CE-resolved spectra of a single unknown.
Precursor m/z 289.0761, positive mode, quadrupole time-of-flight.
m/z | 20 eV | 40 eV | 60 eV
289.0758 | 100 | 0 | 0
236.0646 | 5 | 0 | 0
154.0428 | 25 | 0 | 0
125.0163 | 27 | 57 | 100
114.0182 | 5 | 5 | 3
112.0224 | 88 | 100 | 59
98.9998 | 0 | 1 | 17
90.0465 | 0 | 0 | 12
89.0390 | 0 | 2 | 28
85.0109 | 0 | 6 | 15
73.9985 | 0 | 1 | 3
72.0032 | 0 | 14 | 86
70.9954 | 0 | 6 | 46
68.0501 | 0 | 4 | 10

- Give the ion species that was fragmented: [M+H]+
- Assign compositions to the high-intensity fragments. 112.0224 C5H6NS+
- Elemental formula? C13H12N4O2S
- Compound: 1-cyclopropyl-3-[(4-methyl-1,3-thiazol-2-yl)methyl]-2,4-dioxo-1,2,3,4-tetrahydropyrimidine-5-carbonitrile
- Top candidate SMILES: Cc1csc(Cn2c(=O)c(C#N)cn(C3CC3)c2=O)n1
